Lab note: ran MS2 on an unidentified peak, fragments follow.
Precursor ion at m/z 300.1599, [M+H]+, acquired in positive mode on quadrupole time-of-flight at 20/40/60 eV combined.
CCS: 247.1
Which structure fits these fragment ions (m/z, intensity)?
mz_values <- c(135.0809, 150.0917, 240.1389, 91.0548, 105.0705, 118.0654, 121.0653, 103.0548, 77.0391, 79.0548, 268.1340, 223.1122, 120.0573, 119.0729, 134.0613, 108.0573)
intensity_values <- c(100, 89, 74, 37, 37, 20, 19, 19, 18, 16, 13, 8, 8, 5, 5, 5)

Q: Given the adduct [M+H]+, what is the neutral mass? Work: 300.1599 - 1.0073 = 299.1526 Da.
Even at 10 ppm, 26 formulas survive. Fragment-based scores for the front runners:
C18H21NO3 +1.6 ppm, 100%
C15H22FNO4 -2.2 ppm, 100%
C13H22ClN5O +4.5 ppm, 100%
C12H22N5O2P +5.1 ppm, 100%
C11H18FN7O2 +6.8 ppm, 100%
Candidate C18H21NO3 preferred (+1.6 ppm, RDBE 9); candidates such as C15H22FNO4 achieve the same coverage only with more heteroatom kinds.
MS2 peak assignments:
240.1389 C16H18NO+, loss of C2H4O2
150.0917 C9H12NO+, loss of C9H10O2
135.0809 C9H11O+, loss of C9H11NO2
121.0653 C8H9O+, loss of C10H13NO2; methoxybenzyl
118.0654 C8H8N+, loss of C10H14O3
105.0705 C8H9+, loss of C10H13NO3
103.0548 C8H7+, loss of C10H15NO3
91.0548 C7H7+, loss of C11H15NO3; benzyl/tropylium
77.0391 C6H5+, loss of C12H17NO3; phenyl
Fragment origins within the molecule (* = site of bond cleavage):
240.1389 *c1ccc(CCNC(=O)C(*)c2ccccc2)cc1
150.0917 *NCCc1ccc(OC)cc1
135.0809 *CCc1ccc(OC)cc1
118.0654 *NCCc1ccc(*)cc1
The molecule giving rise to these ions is COc1ccc(CCNC(=O)C(OC)c2ccccc2)cc1 (C18H21NO3).
Without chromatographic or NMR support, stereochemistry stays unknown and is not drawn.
